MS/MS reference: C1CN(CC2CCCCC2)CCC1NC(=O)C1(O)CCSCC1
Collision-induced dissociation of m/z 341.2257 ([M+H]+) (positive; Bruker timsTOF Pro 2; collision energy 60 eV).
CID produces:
#Mass Abund assignment
98.0966 1.00 C6H12N+
84.0809 0.28 C5H10N+
180.1757 0.23 C12H22N+
99.0263 0.21 C5H7S+
70.0655 0.17 C4H8N+
97.1014 0.11 C7H13+
83.0492 0.11 C5H7O+
127.0214 0.10 C6H7OS+
117.0371 0.10 C5H9OS+
95.0854 0.09 C7H11+
82.0652 0.06 C5H8N+
69.0698 0.05 C5H9+
178.1589 0.05 C12H20N+
164.1074 0.05 C10H14NO+
96.0812 0.04 C6H10N+
87.0262 0.04 C4H7S+
86.0968 0.04 C5H12N+
67.0545 0.04 C5H7+
126.1287 0.04 C8H16N+
210.0950 0.03 C11H16NOS+
CCS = 185.9
